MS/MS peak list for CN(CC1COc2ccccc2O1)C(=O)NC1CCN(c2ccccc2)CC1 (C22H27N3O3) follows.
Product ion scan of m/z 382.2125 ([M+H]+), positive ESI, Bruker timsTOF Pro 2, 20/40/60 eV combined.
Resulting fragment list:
mz:77.039 ab:4; mz:91.055 ab:6; mz:104.050 ab:8; mz:106.066 ab:20; mz:118.066 ab:4; mz:121.029 ab:6; mz:132.081 ab:15; mz:147.045 ab:47; mz:149.060 ab:4; mz:158.097 ab:9; mz:160.112 ab:83; mz:180.102 ab:23; mz:203.118 ab:92; mz:206.082 ab:4; mz:289.155 ab:3; mz:382.213 ab:100
CCS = 189.0
